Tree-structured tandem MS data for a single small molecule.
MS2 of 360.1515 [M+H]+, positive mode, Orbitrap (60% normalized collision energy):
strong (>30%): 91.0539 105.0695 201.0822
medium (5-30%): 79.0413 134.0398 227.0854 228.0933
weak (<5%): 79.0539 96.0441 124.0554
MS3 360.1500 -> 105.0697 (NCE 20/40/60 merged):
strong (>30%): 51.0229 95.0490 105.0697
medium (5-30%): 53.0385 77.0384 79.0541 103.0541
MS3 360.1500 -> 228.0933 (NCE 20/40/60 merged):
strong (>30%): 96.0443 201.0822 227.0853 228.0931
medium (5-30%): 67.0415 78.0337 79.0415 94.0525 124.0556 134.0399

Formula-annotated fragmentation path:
C22H19FN3O+ -(C14H10FN3O)-> C8H9+
C22H19FN3O+ -(C9H8O)-> C13H11FN3+
Which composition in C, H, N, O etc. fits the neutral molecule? C22H18FN3O. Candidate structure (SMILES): O=C(CCc1ccccc1)Nc1c(-c2ccc(F)cc2)nc2ccccn12.
